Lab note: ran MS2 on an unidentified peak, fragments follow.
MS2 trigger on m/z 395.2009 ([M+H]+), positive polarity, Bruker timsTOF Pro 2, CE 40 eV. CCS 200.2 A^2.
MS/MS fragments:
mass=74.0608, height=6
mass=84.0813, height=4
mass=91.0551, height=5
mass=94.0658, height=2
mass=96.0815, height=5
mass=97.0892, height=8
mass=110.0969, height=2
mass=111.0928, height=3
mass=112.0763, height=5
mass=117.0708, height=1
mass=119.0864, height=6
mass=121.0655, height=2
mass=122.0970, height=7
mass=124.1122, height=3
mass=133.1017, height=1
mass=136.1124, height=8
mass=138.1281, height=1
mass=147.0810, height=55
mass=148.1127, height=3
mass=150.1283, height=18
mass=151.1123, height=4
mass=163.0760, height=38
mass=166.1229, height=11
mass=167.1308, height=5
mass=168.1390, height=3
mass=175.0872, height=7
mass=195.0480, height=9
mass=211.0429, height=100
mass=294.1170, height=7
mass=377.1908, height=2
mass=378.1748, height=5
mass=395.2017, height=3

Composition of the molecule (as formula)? C20H30N2O4S
Which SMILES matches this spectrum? CC1(C)Cc2cc(S(=O)(=O)N3CCCCC3C3CC(N)CCO3)ccc2O1
